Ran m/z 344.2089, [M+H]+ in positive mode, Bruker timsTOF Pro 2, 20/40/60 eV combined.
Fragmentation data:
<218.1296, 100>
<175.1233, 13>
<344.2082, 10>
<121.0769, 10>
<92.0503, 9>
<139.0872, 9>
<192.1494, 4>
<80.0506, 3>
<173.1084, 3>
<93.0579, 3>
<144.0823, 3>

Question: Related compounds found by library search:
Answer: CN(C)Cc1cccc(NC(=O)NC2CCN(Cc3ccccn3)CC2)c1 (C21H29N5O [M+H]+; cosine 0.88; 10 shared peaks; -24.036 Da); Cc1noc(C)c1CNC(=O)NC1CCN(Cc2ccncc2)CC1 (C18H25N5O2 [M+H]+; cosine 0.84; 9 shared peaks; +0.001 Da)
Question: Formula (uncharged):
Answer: C18H25N5O2
Question: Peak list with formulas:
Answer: 218.1296 C12H16N3O+; 175.1233 C11H15N2+; 121.0769 C7H9N2+
Question: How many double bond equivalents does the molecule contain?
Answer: 9
Question: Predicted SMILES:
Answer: Cc1noc(C)c1CNC(=O)NC1CCN(Cc2ccccn2)CC1
Question: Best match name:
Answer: 3-[(3,5-dimethyl-1,2-oxazol-4-yl)methyl]-1-{1-[(pyridin-2-yl)methyl]piperidin-4-yl}urea
